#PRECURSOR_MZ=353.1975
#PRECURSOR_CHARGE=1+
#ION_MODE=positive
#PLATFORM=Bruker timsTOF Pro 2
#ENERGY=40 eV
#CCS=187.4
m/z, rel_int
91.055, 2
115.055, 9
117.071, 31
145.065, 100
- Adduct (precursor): [M+H]+
- Top-ranked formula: C20H24N4O2
- Please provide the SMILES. COC1CC(c2nc(C3CC3)n[nH]2)N(C(=O)c2cccc3c2CCC3)C1
- What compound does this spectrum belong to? 3-cyclopropyl-5-[(2S,4R)-1-(2,3-dihydro-1H-indene-4-carbonyl)-4-methoxypyrrolidin-2-yl]-1H-1,2,4-triazole
